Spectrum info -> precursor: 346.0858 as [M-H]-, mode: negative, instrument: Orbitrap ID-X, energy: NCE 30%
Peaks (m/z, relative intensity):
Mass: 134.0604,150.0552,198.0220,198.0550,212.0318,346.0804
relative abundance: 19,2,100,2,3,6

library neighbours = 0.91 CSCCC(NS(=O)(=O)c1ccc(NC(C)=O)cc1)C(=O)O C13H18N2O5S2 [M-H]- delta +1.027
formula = C16H17N3O4S
name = N-(4-{[2-(3-methylbenzoyl)hydrazino]sulfonyl}phenyl)acetamide
smiles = CC(=O)Nc1ccc(S(=O)(=O)NNC(=O)c2cccc(C)c2)cc1
